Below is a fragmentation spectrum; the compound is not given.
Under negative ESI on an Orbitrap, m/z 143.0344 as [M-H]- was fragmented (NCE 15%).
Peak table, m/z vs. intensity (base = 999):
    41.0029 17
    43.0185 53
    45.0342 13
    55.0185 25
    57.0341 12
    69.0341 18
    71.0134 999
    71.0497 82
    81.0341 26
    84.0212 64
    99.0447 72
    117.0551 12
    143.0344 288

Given [M-H]-, one obtains M = 143.0344 + 1.0073 = 144.0417 Da.
Tolerance 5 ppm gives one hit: C6H8O4, mass error -4.0 ppm, RDBE 3.
Breaking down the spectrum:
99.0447 C5H7O2-, loss of carbon dioxide (CO2)
84.0212 C4H4O2-, loss of C2H3O2
71.0497 C4H7O-, loss of C2O3
71.0134 C3H3O2-, loss of C3H4O2
43.0185 C2H3O-, loss of C4H4O3
Likely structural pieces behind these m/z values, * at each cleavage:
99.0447 *C=CC(=O)OCC
84.0212 *C=CC(=O)OC*
71.0134 *C=CC(=O)O
Hit: Monoethyl, C6H8O4, CCOC(=O)C=CC(=O)O
Pathway/superclass/class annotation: Fatty acids; Fatty esters; Wax monoesters
Source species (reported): Vaccinium macrocarpon
